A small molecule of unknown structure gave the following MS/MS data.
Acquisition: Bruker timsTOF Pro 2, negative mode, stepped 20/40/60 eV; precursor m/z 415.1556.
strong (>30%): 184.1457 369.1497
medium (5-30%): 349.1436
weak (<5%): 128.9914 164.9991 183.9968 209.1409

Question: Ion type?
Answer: [M+HCOO]-
Question: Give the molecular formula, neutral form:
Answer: C17H24ClFN4O2
Question: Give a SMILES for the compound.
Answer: CC(C)NC(=O)CN1CCN(C(=O)NCc2ccc(Cl)cc2F)CC1
Question: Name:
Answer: N-[(4-chloro-2-fluorophenyl)methyl]-4-{[(propan-2-yl)carbamoyl]methyl}piperazine-1-carboxamide
